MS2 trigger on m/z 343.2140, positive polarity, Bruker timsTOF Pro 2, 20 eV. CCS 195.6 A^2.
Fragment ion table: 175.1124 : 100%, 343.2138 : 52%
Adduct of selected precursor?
[M+H]+
Deduce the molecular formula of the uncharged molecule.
C19H26N4O2
What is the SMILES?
CCC(C)(C)c1ccc(C(=O)N2CCC(c3nc(=O)[nH][nH]3)CC2)cc1
